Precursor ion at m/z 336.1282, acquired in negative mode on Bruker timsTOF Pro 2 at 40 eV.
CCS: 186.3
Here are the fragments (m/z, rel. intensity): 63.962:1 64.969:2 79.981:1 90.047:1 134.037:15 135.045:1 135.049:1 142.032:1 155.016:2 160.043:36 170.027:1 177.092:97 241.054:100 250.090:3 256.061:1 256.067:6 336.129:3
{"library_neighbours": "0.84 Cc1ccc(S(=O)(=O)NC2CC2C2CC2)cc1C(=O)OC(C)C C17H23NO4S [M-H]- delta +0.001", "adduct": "[M-H]-", "neutral_mass": "337.1348", "formula": "C17H23NO4S", "smiles": "Cc1ccc(S(=O)(=O)NCC2C=CCC2)cc1C(=O)OC(C)C", "name": "propan-2-yl 5-{[(cyclopent-2-en-1-yl)methyl]sulfamoyl}-2-methylbenzoate"}
